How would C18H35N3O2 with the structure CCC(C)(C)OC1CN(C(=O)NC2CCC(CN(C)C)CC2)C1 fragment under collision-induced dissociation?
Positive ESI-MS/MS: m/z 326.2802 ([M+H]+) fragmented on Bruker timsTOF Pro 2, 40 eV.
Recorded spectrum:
**over 30%** 95.0862 [C7H11+] / 117.0663 [C4H9N2O2+] / 183.1496 [C10H19N2O+]
**5 to 30%** 74.0608 [C3H8NO+] / 100.0399 [C4H6NO2+] / 138.0921 [C8H12NO+] / 140.1440 [C9H18N+] / 211.1448 [C11H19N2O2+]
**up to 5%** 71.0865 [C5H11+] / 93.0708 [C7H9+]
Collision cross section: 203.2
